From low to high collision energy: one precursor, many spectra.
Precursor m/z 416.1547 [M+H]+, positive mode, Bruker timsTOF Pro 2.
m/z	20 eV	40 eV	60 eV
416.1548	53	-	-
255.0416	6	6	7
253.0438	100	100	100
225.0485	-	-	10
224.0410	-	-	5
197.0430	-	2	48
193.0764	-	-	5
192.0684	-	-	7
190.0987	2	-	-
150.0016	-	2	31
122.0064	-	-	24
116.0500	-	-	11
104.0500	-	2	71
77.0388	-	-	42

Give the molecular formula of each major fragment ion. 253.0438 C14H9N2OS+, 225.0485 C13H9N2S+, 116.0500 C8H6N+, 104.0500 C7H6N+, 77.0388 C6H5+
Molecular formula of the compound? C23H21N5OS
Assigned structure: O=C(c1cn(-c2ccccc2)nc1-c1cccs1)N1CCN(c2ccccn2)CC1
